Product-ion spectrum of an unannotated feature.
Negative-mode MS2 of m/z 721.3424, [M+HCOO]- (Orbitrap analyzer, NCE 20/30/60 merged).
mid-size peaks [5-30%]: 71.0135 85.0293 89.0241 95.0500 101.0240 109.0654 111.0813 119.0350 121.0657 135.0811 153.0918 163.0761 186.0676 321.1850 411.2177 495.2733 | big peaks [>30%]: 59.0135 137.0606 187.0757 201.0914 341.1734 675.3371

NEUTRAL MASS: 676.3459
PRECURSOR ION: C37H53O14-
FRAGMENTS: 675.3371 C36H51O12-; 341.1734 C21H25O4-; 201.0914 C13H13O2-; 137.0606 C8H9O2-; 59.0135 C2H3O2-
NEUTRAL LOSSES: CH2O2 (formic acid from the adduct) to 675.3371
DIAGNOSTIC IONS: 59.0135 = acetate or sugar cross-ring ion
FORMULA: C36H52O12
RDBE: 11
CLASS: Steroids and steroid derivatives / Steroidal glycosides
NP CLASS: Terpenoids / Triterpenoids / Cucurbitane triterpenoids
GROUPS: ketone, alcohol, glycoside, steroid-type tetracycle
SMILES: CC(C)(O)C=CC(=O)C(C)(O)C1C(O)CC2(C)C3CC=C4C(C=C(OC5OC(CO)C(O)C(O)C5O)C(=O)C4(C)C)C3(C)C(=O)CC12C
NAME: Cucurbitacine I glucoside
MAIN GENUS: Citrullus
